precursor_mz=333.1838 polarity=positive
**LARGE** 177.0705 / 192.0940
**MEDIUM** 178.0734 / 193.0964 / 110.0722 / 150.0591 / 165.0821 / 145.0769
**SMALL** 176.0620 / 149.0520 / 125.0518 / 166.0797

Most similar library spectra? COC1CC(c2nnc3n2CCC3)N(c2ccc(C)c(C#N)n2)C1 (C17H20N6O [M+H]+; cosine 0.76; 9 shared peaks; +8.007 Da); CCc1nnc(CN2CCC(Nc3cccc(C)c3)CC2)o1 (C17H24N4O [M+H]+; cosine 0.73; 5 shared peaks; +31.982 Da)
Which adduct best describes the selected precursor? [M+H]+
Chemical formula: C16H21FN6O
Can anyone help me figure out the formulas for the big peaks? 192.0940 C10H11FN3+, 165.0821 C9H10FN2+, 150.0591 C8H7FN2+
SMILES: CCc1ncnc(N2CC(OC)CC2c2nnc3n2CCC3)c1F
Instrument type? Bruker timsTOF Pro 2
Collision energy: 60 eV
Collision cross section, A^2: 177.9
